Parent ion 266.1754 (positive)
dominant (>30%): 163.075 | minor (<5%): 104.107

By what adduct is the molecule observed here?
[M+H]+
Proposed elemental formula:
C15H23NO3
Peak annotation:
163.075 C10H11O2+
Inferred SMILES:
CC(NCC(O)C(C)C)c1ccc2c(c1)OCCO2
Which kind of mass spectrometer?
Orbitrap ID-X
Which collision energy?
20% (normalized)
